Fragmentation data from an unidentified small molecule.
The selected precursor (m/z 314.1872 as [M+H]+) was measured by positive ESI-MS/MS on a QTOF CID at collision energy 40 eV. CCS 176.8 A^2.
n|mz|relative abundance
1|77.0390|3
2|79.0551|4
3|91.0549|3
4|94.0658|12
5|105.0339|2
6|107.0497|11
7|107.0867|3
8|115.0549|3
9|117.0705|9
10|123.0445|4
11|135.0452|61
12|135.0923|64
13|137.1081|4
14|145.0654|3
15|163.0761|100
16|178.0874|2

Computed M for [M+H]+: 314.1872 - 1.0073 = 313.1799
My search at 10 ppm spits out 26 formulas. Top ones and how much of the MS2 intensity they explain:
C15H24FN3O3 -0.8 ppm, 96%
C16H28NO3P -2.4 ppm, 74%
C9H25FN7O2P +2.5 ppm, 60%
C18H23N3O2 +2.9 ppm, 98%
C15H27N3O2S -7.9 ppm, 96%
On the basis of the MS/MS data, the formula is C18H23N3O2 (+2.9 ppm; 9 rings and double bonds).
Diagnostic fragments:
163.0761 C10H11O2+, loss of C8H13N3
137.1081 C8H13N2+, loss of C10H11NO2
135.0923 C8H11N2+, loss of C10H13NO2
135.0452 C8H7O2+, loss of C10H17N3
123.0445 C7H7O2+, loss of C11H17N3
117.0705 C9H9+, loss of C9H15N3O2
107.0497 C7H7O+, loss of C11H17N3O
94.0658 C6H8N+, loss of C12H16N2O2
79.0551 C6H7+, loss of C12H17N3O2
Answer: [(3,4-dihydro-2H-1,5-benzodioxepin-6-yl)methyl][1-(2,4-dimethylpyrimidin-5-yl)ethyl]amine; C18H23N3O2; Cc1ncc(C(C)NCc2cccc3c2OCCCO3)c(C)n1
